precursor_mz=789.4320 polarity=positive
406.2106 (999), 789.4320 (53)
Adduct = [2M+Na]+
Formula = C22H29N3O3
Rdbe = 10
Instrument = Bruker timsTOF Pro 2
Collision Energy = 20 eV
Ccs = 288.3
